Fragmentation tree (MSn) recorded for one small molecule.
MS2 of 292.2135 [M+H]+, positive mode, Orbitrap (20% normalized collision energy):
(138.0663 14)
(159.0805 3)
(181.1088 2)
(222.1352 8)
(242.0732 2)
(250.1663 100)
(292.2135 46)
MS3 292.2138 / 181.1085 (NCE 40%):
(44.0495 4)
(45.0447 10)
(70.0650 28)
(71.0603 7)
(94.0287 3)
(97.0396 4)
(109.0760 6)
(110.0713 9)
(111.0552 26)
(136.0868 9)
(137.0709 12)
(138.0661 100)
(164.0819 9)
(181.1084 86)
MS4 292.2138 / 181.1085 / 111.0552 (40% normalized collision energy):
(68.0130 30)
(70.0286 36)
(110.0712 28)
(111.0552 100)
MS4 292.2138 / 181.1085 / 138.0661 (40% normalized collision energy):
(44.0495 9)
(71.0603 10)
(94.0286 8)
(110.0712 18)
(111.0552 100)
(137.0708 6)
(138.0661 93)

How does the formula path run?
C15H26N5O+, minus C7H13N gives C8H13N4O+, minus C2H5N gives C6H8N3O+
Chemical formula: C15H25N5O
Proposed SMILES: CC(C)Oc1cc(N2CCN(C3CCNC3)CC2)ncn1
